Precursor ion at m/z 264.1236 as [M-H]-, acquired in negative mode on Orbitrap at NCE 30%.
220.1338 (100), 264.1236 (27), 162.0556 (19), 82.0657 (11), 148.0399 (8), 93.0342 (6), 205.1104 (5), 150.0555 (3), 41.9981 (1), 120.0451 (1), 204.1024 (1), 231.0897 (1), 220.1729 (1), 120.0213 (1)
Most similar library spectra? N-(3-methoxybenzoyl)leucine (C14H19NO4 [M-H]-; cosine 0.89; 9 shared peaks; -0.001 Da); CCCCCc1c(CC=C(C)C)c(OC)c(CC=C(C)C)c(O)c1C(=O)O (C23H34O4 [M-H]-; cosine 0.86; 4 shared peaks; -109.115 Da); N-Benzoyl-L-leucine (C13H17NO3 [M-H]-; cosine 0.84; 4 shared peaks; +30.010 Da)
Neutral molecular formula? C14H19NO4
Fragment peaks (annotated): 220.1338 C13H18NO2-; 162.0556 C9H8NO2-; 82.0657 C5H8N-
Which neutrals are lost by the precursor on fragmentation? CO2 (carbon dioxide) to 220.1338
What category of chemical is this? Amino acids, peptides, and analogues
Resolved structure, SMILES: COc1ccc(C(=O)NC(CC(C)C)C(=O)O)cc1
